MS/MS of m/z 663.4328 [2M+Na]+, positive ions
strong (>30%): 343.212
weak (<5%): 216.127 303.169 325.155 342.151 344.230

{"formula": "C17H28N4O2", "instrument": "Bruker timsTOF Pro 2", "collision_energy": "60 eV", "ccs": "250.2"}
